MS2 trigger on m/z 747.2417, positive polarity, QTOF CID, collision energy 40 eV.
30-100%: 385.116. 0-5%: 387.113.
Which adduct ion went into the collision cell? [2M+Na]+. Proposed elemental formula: C21H18N2O4. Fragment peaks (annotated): 385.116 C21H18N2NaO4+. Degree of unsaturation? 14.
